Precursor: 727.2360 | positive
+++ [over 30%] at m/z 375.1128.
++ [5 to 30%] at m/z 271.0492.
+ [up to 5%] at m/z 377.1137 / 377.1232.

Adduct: [2M+Na]+
Formula: C20H17FN2O3
Fragments: 271.0492 C12H9FN2NaO3+
Groups: ester, benzene ring, aryl fluoride
Smiles: Cc1cc(=O)c(C(=O)OCCc2ccccc2)nn1-c1ccccc1F
Instrument: Bruker timsTOF Pro 2
Collision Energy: 60 eV
Ccs: 275.7
